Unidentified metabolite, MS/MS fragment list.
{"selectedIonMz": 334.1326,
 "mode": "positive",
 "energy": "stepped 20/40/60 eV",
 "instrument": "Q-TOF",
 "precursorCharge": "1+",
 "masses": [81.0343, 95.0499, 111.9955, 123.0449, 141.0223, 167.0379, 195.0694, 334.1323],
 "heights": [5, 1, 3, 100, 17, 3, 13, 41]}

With [M+H]+ as the ion type, we get M = 334.1326 - 1.0073 = 333.1253.
57 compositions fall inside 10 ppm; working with C17H20ClN3O2 (+2.8 ppm; RDBE 9).
Working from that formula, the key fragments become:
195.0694 C10H12ClN2+, loss of C7H9NO2
141.0223 C6H6ClN2+, loss of C11H15NO2
123.0449 C7H7O2+, loss of C10H14ClN3
111.9955 C5H3ClN+, loss of C12H18N2O2
81.0343 C5H5O+, loss of C12H16ClN3O
Substructure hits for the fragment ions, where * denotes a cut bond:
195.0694 *C1CCN(c2ccc(Cl)cn2)CC1
123.0449 *C(=O)c1cc(C)oc1C
111.9955 *c1ccc(Cl)cn1
The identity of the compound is Cc1cc(C(=O)NC2CCN(c3ccc(Cl)cn3)CC2)c(C)o1, formula C17H20ClN3O2.
